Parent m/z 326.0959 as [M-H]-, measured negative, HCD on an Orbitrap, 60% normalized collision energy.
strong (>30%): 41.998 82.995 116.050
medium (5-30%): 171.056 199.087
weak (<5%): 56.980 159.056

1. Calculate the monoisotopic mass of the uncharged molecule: 327.1041
2. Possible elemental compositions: C9H16ClF2N7O2 (+3.0 ppm), C17H17N3O2S (-3.0 ppm), C11H16F3N3O5 (-3.1 ppm), C8H16F2N7O3P (+3.5 ppm); 31 CHNOPSFCl formulas within 5 ppm
3. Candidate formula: C17H17N3O2S
4. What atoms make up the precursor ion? C17H16N3O2S-
5. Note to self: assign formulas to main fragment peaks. 199.087 C12H11N2O-, 171.056 C10H7N2O-, 116.050 C8H6N-, 82.995 C4H3S-, 41.998 CNO-
6. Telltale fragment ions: 41.998 = cyanate
7. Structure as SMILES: O=C(NCCCNC(=O)c1cccs1)c1cc2ccccc2[nH]1
8. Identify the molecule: N-{3-[(thiophen-2-ylcarbonyl)amino]propyl}-1H-indole-2-carboxamide
